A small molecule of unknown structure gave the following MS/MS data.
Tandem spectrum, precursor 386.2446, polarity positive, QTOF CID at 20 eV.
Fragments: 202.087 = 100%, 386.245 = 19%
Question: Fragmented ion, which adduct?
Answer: [M+H]+
Question: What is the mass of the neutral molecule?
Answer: 385.2365
Question: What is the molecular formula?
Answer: C22H31N3O3
Question: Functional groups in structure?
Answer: amide, methoxy, tertiary amine, benzene ring, indole, piperidine, morpholine
Question: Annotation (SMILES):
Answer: COCCn1cc(C(=O)N2CCC(CN3CCOCC3)CC2)c2ccccc21
